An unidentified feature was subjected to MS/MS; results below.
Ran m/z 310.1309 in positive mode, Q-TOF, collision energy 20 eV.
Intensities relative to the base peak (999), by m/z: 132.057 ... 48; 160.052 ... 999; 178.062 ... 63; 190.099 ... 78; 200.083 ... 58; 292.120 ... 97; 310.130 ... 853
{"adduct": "[M+H]+", "formula": "C16H15N5O2", "rdbe": "12", "smiles": "n1cn(C)c2nccc(C(=O)N3CC(C)Oc4ncccc43)c12", "name": "3-methyl-7-{3-methyl-1H,2H,3H-pyrido[2,3-b][1,4]oxazine-1-carbonyl}-3H-imidazo[4,5-b]pyridine"}
